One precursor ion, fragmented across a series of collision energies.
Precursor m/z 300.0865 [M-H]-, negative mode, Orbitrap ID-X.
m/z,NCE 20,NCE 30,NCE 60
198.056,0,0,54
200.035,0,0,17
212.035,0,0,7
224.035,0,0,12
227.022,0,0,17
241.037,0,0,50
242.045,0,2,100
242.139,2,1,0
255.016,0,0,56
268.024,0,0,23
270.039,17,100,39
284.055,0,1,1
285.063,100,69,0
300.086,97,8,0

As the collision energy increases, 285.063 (C15H11NO5-) gives way to 242.045 (C13H8NO4-) as the dominant ion.
{"fragments": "285.063 C15H11NO5-; 270.039 C14H8NO5-; 242.045 C13H8NO4-; 241.037 C13H7NO4-; 224.035 C13H6NO3-", "formula": "C16H15NO5", "class": "Benzoquinolines", "np_class": "Alkaloids > Anthranilic acid alkaloids > Acridone alkaloids", "smiles": "COc1cc2c(c(O)c1OC)c(=O)c1cccc(O)c1n2C", "name": "1,5-dihydroxy-2,3-dimethoxy-10-methyl-9-acridone"}
